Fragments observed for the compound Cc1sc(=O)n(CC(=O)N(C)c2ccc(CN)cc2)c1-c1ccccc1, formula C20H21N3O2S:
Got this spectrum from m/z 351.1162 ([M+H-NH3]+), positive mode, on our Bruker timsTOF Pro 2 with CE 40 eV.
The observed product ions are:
115.0548  4, 120.0815  30, 134.0180  4, 144.0820  10, 147.0274  6, 149.0417  7, 174.0390  7, 174.0783  3, 176.0533  100, 178.0496  8, 204.0482  17
CCS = 180.6
